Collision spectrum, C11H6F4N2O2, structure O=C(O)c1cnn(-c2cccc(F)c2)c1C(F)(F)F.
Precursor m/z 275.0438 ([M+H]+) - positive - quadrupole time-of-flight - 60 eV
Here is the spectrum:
{74.014, 17%} C6H2+; {74.016, 7%}; {74.024, 59%}; {75.023, 37%} C6H3+; {95.029, 100%} C6H4F+; {107.029, 13%}; {113.020, 28%}; {117.019, 26%}; {121.005, 8%}; {143.006, 39%}; {148.030, 11%}; {165.028, 11%}
